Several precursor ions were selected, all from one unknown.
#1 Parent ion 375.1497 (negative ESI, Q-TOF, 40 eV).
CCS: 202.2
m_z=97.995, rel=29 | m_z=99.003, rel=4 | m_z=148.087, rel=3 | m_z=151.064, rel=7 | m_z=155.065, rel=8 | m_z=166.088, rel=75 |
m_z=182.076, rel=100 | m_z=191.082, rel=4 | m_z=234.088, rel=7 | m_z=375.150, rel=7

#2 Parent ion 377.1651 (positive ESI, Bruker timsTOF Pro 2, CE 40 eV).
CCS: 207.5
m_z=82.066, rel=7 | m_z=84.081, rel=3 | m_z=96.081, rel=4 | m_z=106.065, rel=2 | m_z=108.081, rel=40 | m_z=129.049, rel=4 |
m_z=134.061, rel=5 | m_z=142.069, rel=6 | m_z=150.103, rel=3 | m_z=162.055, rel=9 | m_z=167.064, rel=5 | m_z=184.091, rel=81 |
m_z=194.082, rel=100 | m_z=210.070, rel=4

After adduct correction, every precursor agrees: 376.1570 from 375.1497 as [M-H]-; 376.1578 from 377.1651 as [M+H]+.
{"formula": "C18H24N4O3S", "fragments": "from the [M-H]- precursor, 182.076 C8H12N3S-; 166.088 C9H12NO2-; 155.065 C7H11N2S-; 99.003 C3H3N2S-; 97.995 C3H2N2S-", "smiles": "CCc1[nH]c(C(=O)Nc2ncc(C3CCNCC3)s2)c(C)c1C(=O)OC"}
